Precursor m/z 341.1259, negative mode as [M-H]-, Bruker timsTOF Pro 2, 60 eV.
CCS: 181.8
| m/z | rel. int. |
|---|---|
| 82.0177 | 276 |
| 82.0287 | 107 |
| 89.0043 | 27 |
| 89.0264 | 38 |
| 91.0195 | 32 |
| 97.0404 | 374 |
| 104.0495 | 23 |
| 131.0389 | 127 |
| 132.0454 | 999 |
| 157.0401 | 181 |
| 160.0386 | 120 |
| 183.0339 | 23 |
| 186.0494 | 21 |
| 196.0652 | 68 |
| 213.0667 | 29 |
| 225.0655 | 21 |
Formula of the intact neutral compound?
C17H18N4O4
Resolved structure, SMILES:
Cc1nc2ccc(C(=O)NC3COCC3Oc3cnn(C)c3)cc2o1
